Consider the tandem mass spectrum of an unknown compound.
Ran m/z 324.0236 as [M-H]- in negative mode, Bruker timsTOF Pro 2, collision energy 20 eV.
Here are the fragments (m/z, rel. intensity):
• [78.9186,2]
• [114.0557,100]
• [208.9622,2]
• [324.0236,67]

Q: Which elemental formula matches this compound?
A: C14H16BrNO3
Q: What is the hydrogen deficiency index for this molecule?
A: 7
Q: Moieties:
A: carboxylic acid; amide; benzene ring; pyrrolidine; aryl bromide
Q: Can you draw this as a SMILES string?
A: C(Cc1ccccc1Br)C(=O)N1CCCC1C(=O)O
